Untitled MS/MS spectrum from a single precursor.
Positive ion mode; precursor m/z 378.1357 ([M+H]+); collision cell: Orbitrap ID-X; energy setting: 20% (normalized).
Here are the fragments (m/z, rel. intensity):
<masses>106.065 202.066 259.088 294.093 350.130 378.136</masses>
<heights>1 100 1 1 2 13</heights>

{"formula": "C20H16FN5O2", "smiles": "O=C(Cn1nnc2ccccc21)NCc1ccc(Oc2cccnc2)c(F)c1", "name": "2-(1H-1,2,3-benzotriazol-1-yl)-N-{[3-fluoro-4-(pyridin-3-yloxy)phenyl]methyl}acetamide"}
